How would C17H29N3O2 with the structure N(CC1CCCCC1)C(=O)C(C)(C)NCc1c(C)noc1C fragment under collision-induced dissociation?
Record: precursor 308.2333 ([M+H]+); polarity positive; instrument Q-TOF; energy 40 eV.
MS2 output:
{110.0610, 1.00}
{68.0508, 0.16}
{154.1598, 0.12}
{114.1281, 0.04}
{182.1541, 0.04}
{199.1806, 0.02}
CCS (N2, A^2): 186.0
